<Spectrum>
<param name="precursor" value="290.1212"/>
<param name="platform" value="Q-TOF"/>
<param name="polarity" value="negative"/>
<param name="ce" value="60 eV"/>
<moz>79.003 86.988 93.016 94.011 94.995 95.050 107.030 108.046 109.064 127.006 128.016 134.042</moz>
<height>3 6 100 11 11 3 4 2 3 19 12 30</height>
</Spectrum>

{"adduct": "[M-H]-", "formula": "C13H19F2NO4", "groups": "lactone, amide, alcohol", "smiles": "CC1(NC(=O)C(F)(F)C2(O)CCCCC2)CCOC1=O"}
